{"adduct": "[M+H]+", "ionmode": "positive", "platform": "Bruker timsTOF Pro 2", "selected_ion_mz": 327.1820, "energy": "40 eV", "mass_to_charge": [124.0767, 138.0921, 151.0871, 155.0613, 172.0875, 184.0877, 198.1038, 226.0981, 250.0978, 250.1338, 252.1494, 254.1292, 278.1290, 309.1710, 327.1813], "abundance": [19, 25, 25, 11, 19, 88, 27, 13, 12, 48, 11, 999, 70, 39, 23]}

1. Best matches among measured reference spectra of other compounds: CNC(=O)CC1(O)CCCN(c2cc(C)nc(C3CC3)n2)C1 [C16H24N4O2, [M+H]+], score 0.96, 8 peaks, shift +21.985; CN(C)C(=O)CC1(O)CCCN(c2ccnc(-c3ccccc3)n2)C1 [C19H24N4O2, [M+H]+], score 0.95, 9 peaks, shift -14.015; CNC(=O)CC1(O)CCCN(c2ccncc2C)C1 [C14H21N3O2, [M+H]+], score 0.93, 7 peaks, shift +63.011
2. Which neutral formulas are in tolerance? C18H22N4O2 (+1.4 ppm), C10H27ClN8S (-6.3 ppm), C14H28ClFN2O3 (-7.7 ppm), C15H32ClO3P (-9.3 ppm), C18H27FO2S (+9.6 ppm); 34 CHNOPSFCl formulas within 10 ppm
3. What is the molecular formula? C18H22N4O2
4. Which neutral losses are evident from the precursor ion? H2O (water) to 309.1710
5. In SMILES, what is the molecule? CNC(=O)CC1(O)CCCN(c2ccnc(-c3ccccc3)n2)C1
